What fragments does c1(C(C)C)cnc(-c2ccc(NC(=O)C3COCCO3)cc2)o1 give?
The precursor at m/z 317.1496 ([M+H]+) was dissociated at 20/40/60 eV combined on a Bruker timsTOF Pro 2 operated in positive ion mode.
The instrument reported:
INTENSE (> 30 %) | 317.1515 [C17H21N2O4+]
MODERATE (5–30 %) | 92.0502 [C6H6N+], 120.0449 [C7H6NO+], 144.0452 [C9H6NO+], 146.0247 [C8H4NO2+], 203.1185 [C12H15N2O+], 229.0977 [C13H13N2O2+], 234.0768, 289.1553 [C16H21N2O3+]
FAINT (≤ 5 %) | 87.0448 [C4H7O2+], 116.0501 [C8H6N+], 121.0380, 204.1097, 206.0818 [C11H12NO3+], 227.1187 [C14H15N2O+]
Ion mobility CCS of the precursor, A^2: 185.3
